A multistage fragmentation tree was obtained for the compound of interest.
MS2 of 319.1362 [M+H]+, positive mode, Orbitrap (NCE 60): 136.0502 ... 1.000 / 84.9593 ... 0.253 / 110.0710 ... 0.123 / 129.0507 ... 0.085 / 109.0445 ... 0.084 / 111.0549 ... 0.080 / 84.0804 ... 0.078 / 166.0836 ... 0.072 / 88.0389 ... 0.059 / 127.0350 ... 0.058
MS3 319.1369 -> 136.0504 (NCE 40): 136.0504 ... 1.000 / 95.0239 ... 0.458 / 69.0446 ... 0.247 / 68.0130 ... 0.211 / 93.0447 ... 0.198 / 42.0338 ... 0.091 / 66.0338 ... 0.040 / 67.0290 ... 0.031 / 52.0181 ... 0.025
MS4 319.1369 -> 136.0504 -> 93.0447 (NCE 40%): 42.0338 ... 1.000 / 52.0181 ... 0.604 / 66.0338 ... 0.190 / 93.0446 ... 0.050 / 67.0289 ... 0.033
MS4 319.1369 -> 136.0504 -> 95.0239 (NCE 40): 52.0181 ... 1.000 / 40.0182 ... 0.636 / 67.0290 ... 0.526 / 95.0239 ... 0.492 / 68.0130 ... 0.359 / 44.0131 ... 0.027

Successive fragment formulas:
C13H18F3N4O2+ -(C7H12F3NO)-> C6H6N3O+ -(CHNO)-> C5H5N2+
C13H18F3N4O2+ -(C7H12F3NO)-> C6H6N3O+ -(C2H3N)-> C4H3N2O+
Formula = C13H17F3N4O2
Smiles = c1(C)nccc(NC(=O)N2CCCC(O)(C(F)(F)F)CC2)n1
